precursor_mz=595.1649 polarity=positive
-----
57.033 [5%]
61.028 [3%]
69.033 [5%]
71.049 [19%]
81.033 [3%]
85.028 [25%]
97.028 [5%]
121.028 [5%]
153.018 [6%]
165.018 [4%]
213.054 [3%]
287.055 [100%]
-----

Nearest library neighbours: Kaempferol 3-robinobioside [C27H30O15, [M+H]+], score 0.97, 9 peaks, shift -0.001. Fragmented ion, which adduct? [M+H]+. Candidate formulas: C27H30O15 (-1.4 ppm), C23H28F5N6O3PS (-4.2 ppm), C36H26N4OS2 (+4.7 ppm); 453 CHNOPSFCl formulas within 5 ppm. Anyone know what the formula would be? C27H30O15. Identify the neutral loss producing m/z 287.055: C12H20O9. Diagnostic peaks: 153.018 = flavonoid A-ring RDA ion (1,3A+). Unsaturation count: 13. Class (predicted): Phenylpropanoids and polyketides > Flavonoids > Flavonoid glycosides. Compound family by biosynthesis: Shikimates and Phenylpropanoids > Flavonoids > Flavonols. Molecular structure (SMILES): CC1OC(OC2C(Oc3c(-c4ccc(O)cc4)oc4cc(O)cc(O)c4c3=O)OC(CO)C(O)C2O)C(O)C(O)C1O. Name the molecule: kaempferol 3-neohesperidoside. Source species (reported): Ginkgo biloba, Clitoria ternatea, Allium ursinum and others. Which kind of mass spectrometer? Orbitrap ID-X. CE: 60% (normalized).
